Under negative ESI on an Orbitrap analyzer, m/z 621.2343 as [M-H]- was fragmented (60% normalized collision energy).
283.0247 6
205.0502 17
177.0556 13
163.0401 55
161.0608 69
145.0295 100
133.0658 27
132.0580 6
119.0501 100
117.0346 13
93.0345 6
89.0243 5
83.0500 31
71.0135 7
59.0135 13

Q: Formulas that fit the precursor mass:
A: C29H42Cl2F6O3 (+0.1 ppm), C34H38O11 (+0.3 ppm), C20H41F3N2O16 (+1.2 ppm); 389 CHNOPSFCl formulas within 5 ppm
Q: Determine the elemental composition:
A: C34H38O11
Q: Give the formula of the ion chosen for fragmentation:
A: C34H37O11-
Q: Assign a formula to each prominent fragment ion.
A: 161.0608 C10H9O2-, 145.0295 C9H5O2-, 119.0501 C8H7O-
Q: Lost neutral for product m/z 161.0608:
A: C24H28O9
Q: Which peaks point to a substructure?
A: 163.0401 = coumarate, 59.0135 = acetate or sugar cross-ring ion
Q: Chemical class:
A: Linear diarylheptanoids
Q: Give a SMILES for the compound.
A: C(Cc1ccc(O)cc1)C(=O)CC(CCc1ccc(O)cc1)OC1OC(COC(=O)C=Cc2ccc(O)cc2)C(O)C(O)C1O
